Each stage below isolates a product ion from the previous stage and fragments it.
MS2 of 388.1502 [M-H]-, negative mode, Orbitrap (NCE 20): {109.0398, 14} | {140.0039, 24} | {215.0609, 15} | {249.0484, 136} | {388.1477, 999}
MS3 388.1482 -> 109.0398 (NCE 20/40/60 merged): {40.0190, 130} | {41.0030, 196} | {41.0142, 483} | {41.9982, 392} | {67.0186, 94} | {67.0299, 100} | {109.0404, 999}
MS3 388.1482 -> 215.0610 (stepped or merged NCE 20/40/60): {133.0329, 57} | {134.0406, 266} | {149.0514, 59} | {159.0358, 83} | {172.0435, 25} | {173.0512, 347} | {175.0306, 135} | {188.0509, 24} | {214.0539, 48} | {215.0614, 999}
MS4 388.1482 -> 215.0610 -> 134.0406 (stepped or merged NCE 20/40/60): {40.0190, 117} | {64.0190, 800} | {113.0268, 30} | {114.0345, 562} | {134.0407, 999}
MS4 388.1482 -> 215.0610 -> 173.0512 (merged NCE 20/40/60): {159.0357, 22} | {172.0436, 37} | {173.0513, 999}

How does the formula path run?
C20H23FN3O2S- -(C15H18FNOS)-> C5H5N2O-
{"formula": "C20H24FN3O2S", "smiles": "c1(CSc2nc(=O)cc(CC(=O)NCC3CCCCC3)[nH]2)ccc(F)cc1"}
